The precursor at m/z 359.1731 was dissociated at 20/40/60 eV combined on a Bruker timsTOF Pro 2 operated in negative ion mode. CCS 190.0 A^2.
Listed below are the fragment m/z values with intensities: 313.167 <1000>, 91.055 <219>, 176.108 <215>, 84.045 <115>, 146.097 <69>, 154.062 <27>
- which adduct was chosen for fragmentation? [M+HCOO]-
- Formula: C17H22N4O2
- Inferred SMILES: C1CN(C(=O)NCCn2ccnc2)CC(Cc2ccccc2)O1
